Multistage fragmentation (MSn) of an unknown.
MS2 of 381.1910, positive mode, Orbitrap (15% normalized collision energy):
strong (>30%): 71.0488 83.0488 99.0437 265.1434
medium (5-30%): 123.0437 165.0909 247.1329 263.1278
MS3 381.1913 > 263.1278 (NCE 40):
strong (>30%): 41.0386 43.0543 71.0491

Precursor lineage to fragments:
C20H29O7+ -(C5H10O3)-> C15H19O4+
{"adduct": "[M+H]+", "formula": "C20H28O7", "class": "Lipids and lipid-like molecules > Prenol lipids > Monoterpenoids", "np_class": "Terpenoids / Sesquiterpenoids / Germacrane sesquiterpenoids", "smiles": "CC=C(C)C(=O)OC1C=C(CO)C(=O)C(OC(=O)C(C)=CCO)C1C(C)C", "reported_from": "Sphaeranthus confertifolius"}
